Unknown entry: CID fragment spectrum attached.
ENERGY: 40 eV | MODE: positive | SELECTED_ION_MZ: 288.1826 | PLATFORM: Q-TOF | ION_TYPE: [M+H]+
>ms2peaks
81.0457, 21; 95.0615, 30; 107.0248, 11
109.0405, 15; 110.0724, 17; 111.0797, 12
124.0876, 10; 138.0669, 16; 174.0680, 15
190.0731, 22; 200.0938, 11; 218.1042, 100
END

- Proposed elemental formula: C15H21N5O
- Structure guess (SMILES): CCc1c(NC(=O)c2ccnnc2)cnn1CCC(C)C
- Identity: N-[5-ethyl-1-(3-methylbutyl)-1H-pyrazol-4-yl]pyridazine-4-carboxamide
